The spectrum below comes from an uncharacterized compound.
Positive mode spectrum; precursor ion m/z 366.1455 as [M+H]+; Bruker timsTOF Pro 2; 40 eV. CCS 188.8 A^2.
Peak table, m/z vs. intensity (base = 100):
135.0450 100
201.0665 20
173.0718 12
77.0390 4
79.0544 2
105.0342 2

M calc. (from [M+H]+): 366.1455 - 1.0073 = 365.1382 Da
There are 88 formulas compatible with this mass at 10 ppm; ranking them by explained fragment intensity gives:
C13H19N9O2S -0.1 ppm, 100%
C17H20FN3O5 -1.3 ppm, 100%
C20H19N3O4 +1.8 ppm, 100%
C18H24NO5P -2.7 ppm, 100%
C10H17F2N9O4 +2.9 ppm, 100%
Result: C20H19N3O4 (+1.8 ppm, RDBE 13). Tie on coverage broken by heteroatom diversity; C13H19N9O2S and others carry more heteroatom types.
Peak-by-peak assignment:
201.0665 C11H9N2O2+, loss of C9H11NO2
173.0718 C10H9N2O+, loss of C10H11NO3
135.0450 C8H7O2+, loss of C12H13N3O2; methylenedioxybenzyl or methoxybenzoyl
77.0390 C6H5+, loss of C14H15N3O4; phenyl
Suggested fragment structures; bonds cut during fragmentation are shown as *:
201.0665 *C(=O)CCc1nc2ccccc2c(=O)[nH]1
173.0718 *CCc1nc2ccccc2c(=O)[nH]1
135.0450 *Cc1ccc2c(c1)OCO2
Best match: CN(Cc1ccc2c(c1)OCO2)C(=O)CCc1nc2ccccc2c(=O)[nH]1 [C20H19N3O4]
